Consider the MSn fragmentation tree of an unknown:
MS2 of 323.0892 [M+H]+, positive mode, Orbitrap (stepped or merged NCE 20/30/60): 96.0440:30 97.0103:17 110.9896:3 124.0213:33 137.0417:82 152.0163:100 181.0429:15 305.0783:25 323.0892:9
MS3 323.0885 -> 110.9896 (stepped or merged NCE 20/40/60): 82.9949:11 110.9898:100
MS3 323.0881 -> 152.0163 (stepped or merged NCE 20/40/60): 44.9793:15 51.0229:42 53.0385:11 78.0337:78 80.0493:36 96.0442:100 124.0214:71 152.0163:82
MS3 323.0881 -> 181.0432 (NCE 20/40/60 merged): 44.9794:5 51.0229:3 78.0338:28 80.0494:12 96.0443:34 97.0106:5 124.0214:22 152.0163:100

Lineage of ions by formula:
C15H19N2O2S2+ -(C8H13NOS)-> C7H6NOS+
C15H19N2O2S2+ -(C7H10OS)-> C8H9N2OS+
1. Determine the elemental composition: C15H18N2O2S2
2. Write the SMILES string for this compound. CSc1ncccc1C(=O)NCC(C)(O)Cc1ccsc1
